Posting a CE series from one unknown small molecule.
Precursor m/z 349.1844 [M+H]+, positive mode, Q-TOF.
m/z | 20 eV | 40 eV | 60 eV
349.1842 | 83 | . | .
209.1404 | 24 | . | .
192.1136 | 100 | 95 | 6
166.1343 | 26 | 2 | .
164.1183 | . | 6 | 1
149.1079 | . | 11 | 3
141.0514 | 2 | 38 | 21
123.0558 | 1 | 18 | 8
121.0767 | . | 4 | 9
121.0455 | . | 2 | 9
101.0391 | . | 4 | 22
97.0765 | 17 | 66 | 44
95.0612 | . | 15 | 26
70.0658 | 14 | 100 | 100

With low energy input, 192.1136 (C10H14N3O+) is the prominent product ion; with high energy input, 70.0658 (C4H8N+) is.
FRAGMENTS	209.1404 C10H17N4O+; 192.1136 C10H14N3O+; 166.1343 C9H16N3+; 141.0514 C8H7F2+; 123.0558 C6H7N2O+; 101.0391 C8H5+; 97.0765 C5H9N2+; 70.0658 C4H8N+
FORMULA	C18H22F2N4O
SMILES	CC(NC(=O)N1CCCC1Cc1ccnn1C)c1cccc(F)c1F
